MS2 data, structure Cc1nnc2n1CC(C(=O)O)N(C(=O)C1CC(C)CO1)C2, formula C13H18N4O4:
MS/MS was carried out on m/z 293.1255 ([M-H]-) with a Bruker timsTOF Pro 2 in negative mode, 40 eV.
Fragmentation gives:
s, over 30%: 154.087 [C8H12NO2-] | m, 5 to 30%: 124.076 [C7H10NO-] 81.034 [C5H5O-] | w, up to 5%: 128.071 [C6H10NO2-]
